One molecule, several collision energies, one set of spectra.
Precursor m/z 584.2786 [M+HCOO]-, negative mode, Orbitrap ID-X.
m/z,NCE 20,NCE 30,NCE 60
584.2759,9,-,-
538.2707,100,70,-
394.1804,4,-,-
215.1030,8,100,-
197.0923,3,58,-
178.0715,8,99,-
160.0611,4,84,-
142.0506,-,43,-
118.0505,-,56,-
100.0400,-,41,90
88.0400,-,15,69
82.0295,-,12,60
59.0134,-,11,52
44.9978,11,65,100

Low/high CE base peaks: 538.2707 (C21H40N5O11-) / 44.9978 (CHO2-).
1. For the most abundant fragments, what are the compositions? 538.2707 C21H40N5O11-; 215.1030 C9H15N2O4-; 197.0923 C9H13N2O3-; 178.0715 C6H12NO5-; 160.0611 C6H10NO4-; 142.0506 C6H8NO3-; 118.0505 C4H8NO3-; 100.0400 C4H6NO2-
2. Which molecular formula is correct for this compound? C21H41N5O11
3. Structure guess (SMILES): CNC1C(OC2OC(CO)C(N)C(O)C2O)OC2CC(N)C(OC3C(N)CC(N)C(O)C3O)OC2C1O
4. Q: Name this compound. apramycin
5. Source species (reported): Streptoalloteichus hindustanus
